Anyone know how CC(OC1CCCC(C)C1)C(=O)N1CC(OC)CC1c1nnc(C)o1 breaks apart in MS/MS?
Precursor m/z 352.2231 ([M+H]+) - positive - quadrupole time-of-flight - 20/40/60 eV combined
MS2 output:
intense at m/z 100.076 / 184.109 / 256.129.
moderate at m/z 68.050 / 97.102 / 172.098 / 238.119 / 352.223.
faint at m/z 85.040 / 125.072 / 210.124.
